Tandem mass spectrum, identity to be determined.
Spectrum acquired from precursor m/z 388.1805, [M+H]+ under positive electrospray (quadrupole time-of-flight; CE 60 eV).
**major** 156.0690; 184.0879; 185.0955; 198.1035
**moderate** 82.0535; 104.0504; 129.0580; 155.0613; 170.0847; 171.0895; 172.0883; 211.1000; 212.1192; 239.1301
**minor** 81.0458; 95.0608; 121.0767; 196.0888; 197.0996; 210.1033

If [M+H]+ is correct, the neutral compound is 388.1805 - 1.0073 = 387.1732 Da.
Elemental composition C19H25N5O2S (+0.8 ppm, RDBE 10), picked from 81 formulas within 10 ppm.
MS2 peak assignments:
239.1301 C14H15N4+, loss of C5H11NO2S
212.1192 C13H14N3+, loss of C6H12N2O2S
198.1035 C12H12N3+, loss of C7H14N2O2S
184.0879 C11H10N3+, loss of C8H16N2O2S
156.0690 C10H8N2+, loss of C9H18N3O2S
Which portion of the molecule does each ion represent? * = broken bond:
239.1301 *N1CCN(c2ccnc(-c3ccccc3)n2)CC1
156.0690 *c1ccnc(-c2ccccc2)n1
Result: 2-phenyl-4-[4-(piperidine-1-sulfonyl)piperazin-1-yl]pyrimidine | C19H25N5O2S | O=S(=O)(N1CCCCC1)N1CCN(c2ccnc(-c3ccccc3)n2)CC1
